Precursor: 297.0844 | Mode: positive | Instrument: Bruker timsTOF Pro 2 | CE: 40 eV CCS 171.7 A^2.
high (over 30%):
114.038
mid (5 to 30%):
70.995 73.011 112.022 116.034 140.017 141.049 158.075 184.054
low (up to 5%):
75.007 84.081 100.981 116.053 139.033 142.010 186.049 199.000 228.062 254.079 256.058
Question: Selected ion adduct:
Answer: [M+H]+
Question: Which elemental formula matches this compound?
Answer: C12H16N4OS2
Question: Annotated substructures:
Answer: amide, thiazole
Question: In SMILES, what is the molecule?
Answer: Cc1nc(C)c(C(=O)Nc2nnc(CC(C)C)s2)s1
Question: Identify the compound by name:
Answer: 2,4-dimethyl-N-[5-(2-methylpropyl)-1,3,4-thiadiazol-2-yl]-1,3-thiazole-5-carboxamide
